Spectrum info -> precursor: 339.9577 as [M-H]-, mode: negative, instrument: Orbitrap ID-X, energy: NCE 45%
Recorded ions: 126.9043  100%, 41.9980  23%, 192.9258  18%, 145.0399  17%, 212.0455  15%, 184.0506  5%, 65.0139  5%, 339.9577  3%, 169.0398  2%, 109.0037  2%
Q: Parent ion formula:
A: C11H7IN3O2-
Q: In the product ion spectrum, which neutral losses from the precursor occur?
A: HI (hydrogen iodide) to 212.0455
Q: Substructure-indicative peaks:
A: 126.9043 = iodide; 41.9980 = cyanate
Q: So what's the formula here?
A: C11H8IN3O2
Q: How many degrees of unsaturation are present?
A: 9
Q: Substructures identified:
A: amide, benzene ring, pyrimidine
Q: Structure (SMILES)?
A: O=C(Nc1[nH]c(=O)ncc1I)c1ccccc1
